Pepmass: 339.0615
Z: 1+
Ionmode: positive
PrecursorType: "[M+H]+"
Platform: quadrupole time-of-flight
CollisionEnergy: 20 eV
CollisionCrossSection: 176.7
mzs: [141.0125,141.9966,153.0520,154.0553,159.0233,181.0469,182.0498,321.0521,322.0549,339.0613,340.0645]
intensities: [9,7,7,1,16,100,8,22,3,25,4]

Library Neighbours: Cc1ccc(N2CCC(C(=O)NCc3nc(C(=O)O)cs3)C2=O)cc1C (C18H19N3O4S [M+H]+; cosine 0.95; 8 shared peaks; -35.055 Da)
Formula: C15H12F2N2O3S
Neutral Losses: H2O (water) to 321.0521
Rdbe: 10
Smiles: O=C(O)c1csc(CNC(=O)C2CC2c2cc(F)ccc2F)n1
Name: 2-({[2-(2,5-difluorophenyl)cyclopropyl]formamido}methyl)-1,3-thiazole-4-carboxylic acid
